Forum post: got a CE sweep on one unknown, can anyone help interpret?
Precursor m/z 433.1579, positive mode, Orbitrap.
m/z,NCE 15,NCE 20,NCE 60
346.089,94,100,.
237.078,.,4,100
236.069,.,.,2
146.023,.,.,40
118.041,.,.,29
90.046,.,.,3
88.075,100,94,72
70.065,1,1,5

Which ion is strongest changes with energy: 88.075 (C4H10NO+) at the low end, 237.078 (C15H11NO2+) at the high end.
ADDUCT	[M+H]+
FRAGMENTS	346.089 C21H16NO2S+, 237.078 C15H11NO2+, 146.023 C8H4NO2+, 118.041 C8H6O+, 88.075 C4H10NO+
FORMULA	C25H24N2O3S
NAME	N-[2-(4-morpholinylcarbonyl)phenyl]-4-[(phenylthio)methyl]benzamide
SMILES	O=C(Nc1ccccc1C(=O)N1CCOCC1)c1ccc(CSc2ccccc2)cc1
